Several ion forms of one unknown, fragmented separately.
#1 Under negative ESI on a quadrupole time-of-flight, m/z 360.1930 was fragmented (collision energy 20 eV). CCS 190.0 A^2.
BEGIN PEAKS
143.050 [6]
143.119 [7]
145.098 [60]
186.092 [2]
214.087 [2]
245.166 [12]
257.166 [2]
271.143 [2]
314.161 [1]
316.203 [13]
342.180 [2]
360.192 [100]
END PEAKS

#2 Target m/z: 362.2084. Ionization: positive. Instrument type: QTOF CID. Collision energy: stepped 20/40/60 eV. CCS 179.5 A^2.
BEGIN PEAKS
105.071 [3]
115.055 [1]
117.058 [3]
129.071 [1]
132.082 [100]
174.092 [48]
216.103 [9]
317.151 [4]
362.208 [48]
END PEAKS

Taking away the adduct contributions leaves 361.2003 from 360.1930 as [M-H]-; 361.2011 from 362.2084 as [M+H]+.
{"formula": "C19H27N3O4", "fragments": "from the [M-H]- precursor, 316.203 C18H26N3O2-, 245.166 C15H21N2O-, 145.098 C6H13N2O2-, 143.119 C7H15N2O-, 143.050 C10H7O-", "smiles": "C(=O)(O)CN(CCN(C)C)C(=O)CC1c2ccccc2CCN1C(C)=O"}
